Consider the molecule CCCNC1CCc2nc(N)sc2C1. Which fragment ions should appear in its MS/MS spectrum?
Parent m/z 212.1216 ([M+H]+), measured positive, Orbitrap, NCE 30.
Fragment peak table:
BEGIN PEAKS
212.122/2 (C10H18N3S+)
153.048/100 (C7H9N2S+)
126.037/2 (C6H8NS+)
111.026/7
94.065/5
END PEAKS
